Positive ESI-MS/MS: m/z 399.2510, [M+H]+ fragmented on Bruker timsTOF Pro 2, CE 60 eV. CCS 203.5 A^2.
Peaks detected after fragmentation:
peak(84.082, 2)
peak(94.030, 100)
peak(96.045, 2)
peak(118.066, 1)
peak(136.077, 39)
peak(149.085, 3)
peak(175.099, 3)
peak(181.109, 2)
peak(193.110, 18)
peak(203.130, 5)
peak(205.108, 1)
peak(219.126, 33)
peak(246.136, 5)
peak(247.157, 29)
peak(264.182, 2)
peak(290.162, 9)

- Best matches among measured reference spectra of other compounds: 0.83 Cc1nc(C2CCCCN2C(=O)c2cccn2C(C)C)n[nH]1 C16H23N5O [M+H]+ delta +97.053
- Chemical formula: C21H30N6O2
- SMILES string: n1(C(C)C)cccc1C(=O)NC1CCCN(c2cc(N3CCOCC3)ncn2)C1
